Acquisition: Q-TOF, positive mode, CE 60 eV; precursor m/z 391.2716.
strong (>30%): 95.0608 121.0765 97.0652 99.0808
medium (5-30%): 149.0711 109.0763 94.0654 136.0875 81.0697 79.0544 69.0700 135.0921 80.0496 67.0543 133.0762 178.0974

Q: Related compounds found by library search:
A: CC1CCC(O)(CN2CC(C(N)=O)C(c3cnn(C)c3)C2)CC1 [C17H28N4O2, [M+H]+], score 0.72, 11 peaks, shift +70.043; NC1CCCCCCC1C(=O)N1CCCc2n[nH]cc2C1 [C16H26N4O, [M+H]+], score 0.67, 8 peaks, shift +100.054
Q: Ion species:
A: [M+H]+
Q: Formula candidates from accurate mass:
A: C21H34N4O3 (+3.2 ppm), C11H32F2N10O3 (+4.2 ppm), C13H33F3N8O2 (-9.1 ppm); 23 CHNOPSFCl formulas within 10 ppm
Q: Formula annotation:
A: C21H34N4O3
Q: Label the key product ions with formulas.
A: 149.0711 C8H9N2O+, 136.0875 C7H10N3+, 121.0765 C7H9N2+, 109.0763 C6H9N2+, 99.0808 C6H11O+, 97.0652 C6H9O+, 95.0608 C5H7N2+, 94.0654 C6H8N+
Q: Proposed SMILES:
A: C1C(c2cnn(C)c2)C(C(=O)N2CCOCC2(C)C)CN1CC1CCOCC1
